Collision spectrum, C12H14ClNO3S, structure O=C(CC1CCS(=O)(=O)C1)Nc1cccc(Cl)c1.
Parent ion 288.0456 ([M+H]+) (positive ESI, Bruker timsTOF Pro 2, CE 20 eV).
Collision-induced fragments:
Big peaks, 30-100%: [161.0273 [C6H9O3S+]]
Mid-size peaks, 5-30%: [133.0321 [C5H9O2S+],194.0371 [C10H9ClNO+]]
Small peaks, 0-5%: [128.0265 [C6H7ClN+],288.0460 [C12H15ClNO3S+]]
